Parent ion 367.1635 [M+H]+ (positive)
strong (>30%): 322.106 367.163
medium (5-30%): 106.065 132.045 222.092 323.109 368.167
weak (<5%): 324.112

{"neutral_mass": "366.1555", "candidate_formulas": "C13H27Cl2F3N4 (-0.7 ppm), C19H21F3N2O2 (+1.9 ppm), C9H19F5N8O2 (+3.0 ppm), C13H23FN4O7 (+3.1 ppm), C24H21F3 (-9.0 ppm); 85 CHNOPSFCl formulas within 10 ppm", "formula": "C19H21F3N2O2", "neutral_losses": "C2H7N (dimethylamine or ethylamine) to 322.106", "smiles": "c1cc(C(=O)Nc2ccccc2CN(C)C)ccc1COCC(F)(F)F", "name": "N-{2-[(dimethylamino)methyl]phenyl}-4-[(2,2,2-trifluoroethoxy)methyl]benzamide", "instrument": "Bruker timsTOF Pro 2", "collision_energy": "20 eV", "ccs": "190.9"}
